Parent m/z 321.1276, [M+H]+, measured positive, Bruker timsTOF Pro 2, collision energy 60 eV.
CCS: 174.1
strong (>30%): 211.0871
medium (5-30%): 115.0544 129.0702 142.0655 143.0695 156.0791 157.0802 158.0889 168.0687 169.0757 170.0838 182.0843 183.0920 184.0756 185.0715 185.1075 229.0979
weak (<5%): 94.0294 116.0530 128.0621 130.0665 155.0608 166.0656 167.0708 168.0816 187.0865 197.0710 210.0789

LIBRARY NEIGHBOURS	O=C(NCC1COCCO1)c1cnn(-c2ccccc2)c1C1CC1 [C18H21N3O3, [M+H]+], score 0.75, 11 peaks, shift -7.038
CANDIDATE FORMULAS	C24H16O (+0.7 ppm), C13H21FN2O4S (-0.9 ppm), C16H20N2O3S (+2.7 ppm), C13H16N6O4 (-9.3 ppm), C16H17FN2O4 (+9.6 ppm); 56 CHNOPSFCl formulas within 10 ppm
FORMULA	C16H20N2O3S
SMILES	CCOC(=O)c1cnc2ccc(C)cc2c1NCCS(C)=O
